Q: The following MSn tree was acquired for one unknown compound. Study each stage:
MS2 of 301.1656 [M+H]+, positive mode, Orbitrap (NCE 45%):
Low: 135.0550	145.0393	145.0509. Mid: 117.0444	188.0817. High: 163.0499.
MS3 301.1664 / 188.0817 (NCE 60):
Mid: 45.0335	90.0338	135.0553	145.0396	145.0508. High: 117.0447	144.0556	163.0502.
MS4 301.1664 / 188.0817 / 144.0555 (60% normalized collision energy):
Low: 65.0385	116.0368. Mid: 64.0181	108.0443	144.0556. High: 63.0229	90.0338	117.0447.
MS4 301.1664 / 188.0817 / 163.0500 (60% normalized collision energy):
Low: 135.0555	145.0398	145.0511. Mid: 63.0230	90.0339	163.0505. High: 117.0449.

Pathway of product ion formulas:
C16H21N4O2+, minus C6H11NO gives C10H10N3O+, minus C2H4O gives C8H6N3+
{"formula": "C16H20N4O2", "smiles": "CC(C)CC1C(=O)NCCN1C(=O)c1cc2cnccc2[nH]1"}
